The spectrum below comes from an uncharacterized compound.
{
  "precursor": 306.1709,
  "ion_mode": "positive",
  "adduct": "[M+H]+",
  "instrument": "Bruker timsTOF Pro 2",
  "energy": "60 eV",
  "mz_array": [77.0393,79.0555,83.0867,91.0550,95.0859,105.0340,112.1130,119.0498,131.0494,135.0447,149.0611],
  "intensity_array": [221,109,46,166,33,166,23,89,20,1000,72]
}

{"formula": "C17H23NO4", "groups": "amide; alcohol; benzene ring", "smiles": "CC1(O)CCCN(C(=O)CCc2cccc3c2OCO3)CC1"}
